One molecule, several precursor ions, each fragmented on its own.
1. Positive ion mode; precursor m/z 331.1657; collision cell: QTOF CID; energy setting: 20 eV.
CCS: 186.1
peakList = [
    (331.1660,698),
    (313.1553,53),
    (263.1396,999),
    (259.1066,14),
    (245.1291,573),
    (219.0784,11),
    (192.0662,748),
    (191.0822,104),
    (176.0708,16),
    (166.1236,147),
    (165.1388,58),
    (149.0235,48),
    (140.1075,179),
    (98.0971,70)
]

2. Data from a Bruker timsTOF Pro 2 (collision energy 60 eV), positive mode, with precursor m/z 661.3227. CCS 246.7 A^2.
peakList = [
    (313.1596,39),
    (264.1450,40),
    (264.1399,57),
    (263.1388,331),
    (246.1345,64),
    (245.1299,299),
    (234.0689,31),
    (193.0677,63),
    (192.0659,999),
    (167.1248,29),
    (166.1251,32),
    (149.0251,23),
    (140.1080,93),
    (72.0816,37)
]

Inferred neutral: 330.1584 from 331.1657 as [M+H]+; 330.1577 from 661.3227 as [2M+H]+
Formula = C18H22N2O4
Fragments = from the [M+H]+ precursor, 263.1396 C14H19N2O3+; 245.1291 C14H17N2O2+; 192.0662 C10H10NO3+; 166.1236 C10H16NO+; 140.1075 C8H14NO+
Smiles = CC1(C)CN(C(=O)C2CC2)CCN1C(=O)c1cccc(C(=O)O)c1
